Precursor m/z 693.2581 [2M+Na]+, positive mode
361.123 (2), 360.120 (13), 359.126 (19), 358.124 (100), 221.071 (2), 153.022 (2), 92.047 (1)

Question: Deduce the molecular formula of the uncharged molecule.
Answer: C13H25N3O3S2
Question: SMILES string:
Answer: CCN(CC)S(=O)(=O)N1CCCC1C(=O)N1CCSCC1
Question: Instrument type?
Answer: Bruker timsTOF Pro 2
Question: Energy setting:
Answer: 60 eV
Question: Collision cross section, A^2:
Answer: 250.4
